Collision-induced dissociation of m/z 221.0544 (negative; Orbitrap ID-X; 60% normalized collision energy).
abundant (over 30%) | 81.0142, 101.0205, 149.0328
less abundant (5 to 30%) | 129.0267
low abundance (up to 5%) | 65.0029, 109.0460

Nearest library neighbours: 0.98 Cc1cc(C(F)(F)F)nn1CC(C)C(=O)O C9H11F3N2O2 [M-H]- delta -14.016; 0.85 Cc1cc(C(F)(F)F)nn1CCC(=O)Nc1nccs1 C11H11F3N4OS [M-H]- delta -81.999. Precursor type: [M-H]-. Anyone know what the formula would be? C8H9F3N2O2. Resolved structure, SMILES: Cc1cc(C(F)(F)F)nn1CCC(=O)O.
